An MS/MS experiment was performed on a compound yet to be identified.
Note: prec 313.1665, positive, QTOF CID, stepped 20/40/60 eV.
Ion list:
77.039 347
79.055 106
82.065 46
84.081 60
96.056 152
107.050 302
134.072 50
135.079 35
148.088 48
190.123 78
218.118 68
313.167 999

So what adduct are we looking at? [M+H]+
Predicted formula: C17H20N4O2
Structure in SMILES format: O=C(COc1ccccc1)N1CCC(Nc2cccnn2)CC1
